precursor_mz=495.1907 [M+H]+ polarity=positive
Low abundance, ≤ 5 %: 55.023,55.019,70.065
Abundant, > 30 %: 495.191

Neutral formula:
C25H27ClN6O3
IHD?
15
Enter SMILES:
C=CC(=O)Nc1cccc(Oc2nc(Nc3ccc(N4CCN(C)CC4)cc3OC)ncc2Cl)c1
Which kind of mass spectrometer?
Orbitrap ID-X
CE:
NCE 15
